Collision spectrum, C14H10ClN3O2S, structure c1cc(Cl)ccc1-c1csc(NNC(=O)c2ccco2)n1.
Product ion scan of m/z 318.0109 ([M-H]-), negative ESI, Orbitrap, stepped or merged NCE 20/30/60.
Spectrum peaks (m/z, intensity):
strong (>30%): 41.998 110.024 206.978 207.986 318.010
medium (5-30%): 70.983 180.975 189.009
